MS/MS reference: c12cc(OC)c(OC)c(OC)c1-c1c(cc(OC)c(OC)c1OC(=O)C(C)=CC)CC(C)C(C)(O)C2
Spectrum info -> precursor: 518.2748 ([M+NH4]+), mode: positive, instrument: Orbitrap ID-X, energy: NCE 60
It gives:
- Abundant (> 30 %): 55.0540 83.0488 317.1021 323.1276
- Less abundant (5–30 %): 295.1331 313.1066 318.1104 355.1539
